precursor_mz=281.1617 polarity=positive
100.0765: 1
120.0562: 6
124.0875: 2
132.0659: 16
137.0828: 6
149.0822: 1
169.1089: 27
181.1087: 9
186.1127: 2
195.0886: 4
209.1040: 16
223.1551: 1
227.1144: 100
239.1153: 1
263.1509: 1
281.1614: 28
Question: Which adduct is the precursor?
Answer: [M+H]+
Question: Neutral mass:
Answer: 280.1535
Question: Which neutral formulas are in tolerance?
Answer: C13H20N4O3 (+3.2 ppm), C12H25ClN2O3 (-3.4 ppm), C11H22F2N4S (+3.9 ppm), C13H28O2S2 (+4.8 ppm), C12H24O7 (+7.9 ppm); 13 CHNOPSFCl formulas within 10 ppm
Question: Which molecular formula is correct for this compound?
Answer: C13H20N4O3
Question: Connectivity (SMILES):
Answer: COC1CC(c2ncn[nH]2)N(C(=O)COCC2CC2)C1
Question: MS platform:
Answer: Bruker timsTOF Pro 2
Question: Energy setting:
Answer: 20 eV
Question: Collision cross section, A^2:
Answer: 163.9
